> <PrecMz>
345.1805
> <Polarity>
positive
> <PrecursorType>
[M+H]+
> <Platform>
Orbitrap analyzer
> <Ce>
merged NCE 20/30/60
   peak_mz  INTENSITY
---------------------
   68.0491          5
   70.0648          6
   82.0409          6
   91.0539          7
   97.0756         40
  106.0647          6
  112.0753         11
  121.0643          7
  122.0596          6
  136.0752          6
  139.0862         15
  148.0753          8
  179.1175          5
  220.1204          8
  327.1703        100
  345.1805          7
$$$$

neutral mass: 344.1736
fragments: 327.1703 C19H23N2O3+; 220.1204 C12H16N2O2+; 148.0753 C9H10NO+; 139.0862 C7H11N2O+; 121.0643 C8H9O+; 112.0753 C6H10NO+; 97.0756 C5H9N2+; 91.0539 C7H7+
neutral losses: H2O (water) to 327.1703
formula: C19H24N2O4
rdbe: 9
smiles: Cc1ccccc1OCC(=O)N1CCN(CC(O)c2ccco2)CC1
